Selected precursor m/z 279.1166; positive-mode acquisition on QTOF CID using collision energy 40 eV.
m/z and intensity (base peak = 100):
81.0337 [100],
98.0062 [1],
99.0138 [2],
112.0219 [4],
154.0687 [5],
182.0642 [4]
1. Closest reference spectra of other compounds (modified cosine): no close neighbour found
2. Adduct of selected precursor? [M+H]+
3. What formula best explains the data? C14H18N2O2S
4. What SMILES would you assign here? CC(C)Cc1csc(CC(=O)NCc2ccco2)n1
